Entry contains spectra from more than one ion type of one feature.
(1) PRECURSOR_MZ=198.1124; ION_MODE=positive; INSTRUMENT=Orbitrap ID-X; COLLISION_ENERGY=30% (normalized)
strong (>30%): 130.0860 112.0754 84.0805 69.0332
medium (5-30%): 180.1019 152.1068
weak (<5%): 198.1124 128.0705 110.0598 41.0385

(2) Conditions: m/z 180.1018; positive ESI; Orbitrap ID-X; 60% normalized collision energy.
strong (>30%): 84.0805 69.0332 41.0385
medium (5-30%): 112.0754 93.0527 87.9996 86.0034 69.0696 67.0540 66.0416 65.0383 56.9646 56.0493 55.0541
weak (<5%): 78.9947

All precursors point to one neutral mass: 197.1051 from 198.1124 as [M+H]+; 197.1051 from 180.1018 as [M+H-H2O]+.
FORMULA	C10H15NO3
FRAGMENTS	from the [M+H-H2O]+ precursor, 112.0754 C6H10NO+; 84.0805 C5H10N+; 69.0332 C4H5O+; 56.0493 C3H6N+; 41.0385 C3H5+
SMILES	O=C(O)C1CCCN(C(=O)C2CC2)C1
